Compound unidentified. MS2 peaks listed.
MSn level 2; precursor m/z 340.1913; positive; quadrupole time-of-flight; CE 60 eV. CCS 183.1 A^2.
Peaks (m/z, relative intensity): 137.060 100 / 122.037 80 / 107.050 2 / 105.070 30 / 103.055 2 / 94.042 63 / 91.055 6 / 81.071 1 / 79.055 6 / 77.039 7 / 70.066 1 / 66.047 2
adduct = [M+H]+
precursor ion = C21H26NO3+
fragments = 137.060 C8H9O2+; 122.037 C7H6O2+; 105.070 C8H9+; 94.042 C6H6O+; 91.055 C7H7+; 79.055 C6H7+; 77.039 C6H5+
formula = C21H25NO3
smiles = O(C)c1cc(CN(C(=O)CC(C)c2ccccc2)C2CC2)ccc1O
